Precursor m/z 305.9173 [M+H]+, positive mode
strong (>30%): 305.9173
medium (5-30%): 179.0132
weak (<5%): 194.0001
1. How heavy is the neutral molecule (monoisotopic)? 304.9104
2. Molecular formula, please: C9H5ClINO
3. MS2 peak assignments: 179.0132 C9H6ClNO+
4. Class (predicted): Organoheterocyclic compounds > Quinolines and derivatives > Haloquinolines
5. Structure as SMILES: Oc1c(I)cc(Cl)c2cccnc12
6. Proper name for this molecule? clioquinol
7. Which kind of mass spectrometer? Orbitrap ID-X
8. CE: NCE 20%
